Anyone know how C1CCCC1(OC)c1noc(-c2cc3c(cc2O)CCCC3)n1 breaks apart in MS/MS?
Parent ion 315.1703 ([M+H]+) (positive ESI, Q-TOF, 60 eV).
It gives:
M/Z | 67.0548 | 77.0389 | 79.0545 | 91.0546 | 92.0523 | 99.0810 | 103.0547 | 107.0494 | 109.0766 | 115.0543 | 117.0701 | 119.0858 | 127.0549 | 128.0620 | 129.0697 | 131.0499 | 132.0558 | 147.0812 | 174.0915 | 175.0756
I | 26 | 13 | 8 | 87 | 21 | 33 | 8 | 42 | 16 | 15 | 28 | 25 | 8 | 20 | 12 | 13 | 34 | 10 | 7 | 100
Ion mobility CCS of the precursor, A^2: 178.5
